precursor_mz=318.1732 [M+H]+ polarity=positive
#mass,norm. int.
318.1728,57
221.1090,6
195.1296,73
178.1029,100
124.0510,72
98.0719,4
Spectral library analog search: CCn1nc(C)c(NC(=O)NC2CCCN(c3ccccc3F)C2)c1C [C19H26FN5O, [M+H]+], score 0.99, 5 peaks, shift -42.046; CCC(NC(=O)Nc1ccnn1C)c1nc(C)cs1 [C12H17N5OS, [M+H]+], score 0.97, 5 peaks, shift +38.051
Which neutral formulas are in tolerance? C16H20FN5O (+2.3 ppm), C12H25F2NO6 (+2.9 ppm), C11H26F2N3O3P (-6.5 ppm), C10H25ClFN5O3 (+9.2 ppm); 23 CHNOPSFCl formulas within 10 ppm
State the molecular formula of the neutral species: C16H20FN5O
Major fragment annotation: 221.1090 C12H14FN2O+; 195.1296 C11H16FN2+; 178.1029 C11H13FN+; 124.0510 C5H6N3O+; 98.0719 C4H8N3+
Candidate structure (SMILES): Cn1ccc(NC(=O)NC2CCCN(c3ccccc3F)C2)n1
Which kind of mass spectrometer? Bruker timsTOF Pro 2
Collision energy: 20 eV
Collision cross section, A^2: 173.5
